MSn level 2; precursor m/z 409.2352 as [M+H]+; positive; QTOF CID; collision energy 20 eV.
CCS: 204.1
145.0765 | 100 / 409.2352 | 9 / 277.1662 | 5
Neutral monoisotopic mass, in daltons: 408.2274. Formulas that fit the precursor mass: C16H34Cl2N8 (-1.0 ppm), C22H28N6O2 (+1.3 ppm), C19H34F6S (-1.5 ppm), C18H34ClFN4O3 (-5.9 ppm), C19H29F5N4 (-8.1 ppm); 67 CHNOPSFCl formulas within 10 ppm. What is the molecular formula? C22H28N6O2. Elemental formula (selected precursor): C22H29N6O2+. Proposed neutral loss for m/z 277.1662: C8H8N2. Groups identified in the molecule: alcohol, tertiary amine, pyridine, piperidine, pyrrolidine, imidazole. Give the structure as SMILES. Cc1ccc2ncc(CN3CCCC(n4ncc(N5CCC(O)C5)cc4=O)C3)n2c1.
